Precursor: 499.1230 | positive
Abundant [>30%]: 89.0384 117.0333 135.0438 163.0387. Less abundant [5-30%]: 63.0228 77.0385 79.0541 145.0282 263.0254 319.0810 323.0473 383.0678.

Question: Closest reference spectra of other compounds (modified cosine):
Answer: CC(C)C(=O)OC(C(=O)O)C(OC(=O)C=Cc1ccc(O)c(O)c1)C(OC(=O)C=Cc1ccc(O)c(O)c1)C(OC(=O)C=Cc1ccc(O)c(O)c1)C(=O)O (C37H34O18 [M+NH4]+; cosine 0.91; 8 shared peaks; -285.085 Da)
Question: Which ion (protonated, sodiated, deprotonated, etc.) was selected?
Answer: [M+H-H2O]+
Question: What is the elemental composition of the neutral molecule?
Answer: C25H24O12
Question: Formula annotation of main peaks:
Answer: 319.0810 C16H15O7+, 163.0387 C9H7O3+, 145.0282 C9H5O2+, 135.0438 C8H7O2+, 117.0333 C8H5O+, 89.0384 C7H5+, 77.0385 C6H5+, 63.0228 C5H3+
Question: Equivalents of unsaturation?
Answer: 14
Question: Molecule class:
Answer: Organic oxygen compounds / Organooxygen compounds
Question: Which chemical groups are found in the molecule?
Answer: carboxylic acid; ester; phenol; alcohol; benzene ring
Question: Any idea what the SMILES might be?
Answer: O=C(C=Cc1ccc(O)c(O)c1)OC1C(O)CC(OC(=O)C=Cc2ccc(O)c(O)c2)(C(=O)O)CC1O
Question: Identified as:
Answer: 1,4-Dicaffeoylquinic acid
Question: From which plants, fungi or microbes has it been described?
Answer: Echinacea angustifolia, Echinacea purpurea and others
Question: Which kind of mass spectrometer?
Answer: Orbitrap ID-X, MSn scans merged into one pseudo-MS2
Question: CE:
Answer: NCE 20/30/40/60 merged
